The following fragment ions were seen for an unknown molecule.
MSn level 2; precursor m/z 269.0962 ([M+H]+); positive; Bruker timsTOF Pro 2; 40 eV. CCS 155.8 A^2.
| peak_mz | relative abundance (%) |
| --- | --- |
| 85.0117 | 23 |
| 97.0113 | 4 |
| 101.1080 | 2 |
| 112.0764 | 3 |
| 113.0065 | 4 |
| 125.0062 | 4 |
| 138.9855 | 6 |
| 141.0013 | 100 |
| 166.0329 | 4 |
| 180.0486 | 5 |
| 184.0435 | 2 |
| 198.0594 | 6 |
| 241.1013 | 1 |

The [M+H]+ assignment implies a neutral mass of 269.0962 - 1.0073 = 268.0889 Da.
29 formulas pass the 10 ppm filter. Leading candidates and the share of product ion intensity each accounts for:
C9H17FN2O4S -1.4 ppm, 8%
C10H10F2N6O +1.9 ppm, 7%
C12H16N2O3S +2.8 ppm, 86%
C10H21O4PS -3.3 ppm, 5%
C7H17ClN6OS +6.0 ppm, 13%
Most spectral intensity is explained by C12H16N2O3S; it sits at +2.8 ppm with RDBE 6.
Fragment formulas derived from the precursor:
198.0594 C9H12NO2S+, loss of C3H5NO
180.0486 C9H10NOS+, loss of C3H7NO2
166.0329 C8H8NOS+, loss of C4H9NO2
141.0013 C6H5O2S+, loss of C6H12N2O
138.9855 C6H3O2S+, loss of C6H14N2O
125.0062 C6H5OS+, loss of C6H12N2O2
113.0065 C5H5OS+, loss of C7H12N2O2
97.0113 C5H5S+, loss of C7H12N2O3
85.0117 C4H5S+, loss of C8H12N2O3
Substructures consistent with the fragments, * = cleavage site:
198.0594 *N(Cc1ccsc1C(=O)O)C(*)(C)C
141.0013 *Cc1ccsc1C(=O)O
138.9855 *Cc1ccsc1C(=O)O
125.0062 *Cc1ccsc1C(*)=O
The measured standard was 3-[(2,2-dimethyl-3-oxopiperazin-1-yl)methyl]thiophene-2-carboxylic acid (C12H16N2O3S), SMILES CC1(C)C(=O)NCCN1Cc1ccsc1C(=O)O.
